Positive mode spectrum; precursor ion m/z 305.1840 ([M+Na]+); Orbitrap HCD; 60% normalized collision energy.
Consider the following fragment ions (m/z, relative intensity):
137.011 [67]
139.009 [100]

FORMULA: C15H26N2O3
SMILES: O=C1CCCCCN1CC(=O)N1CCCCC1CCO
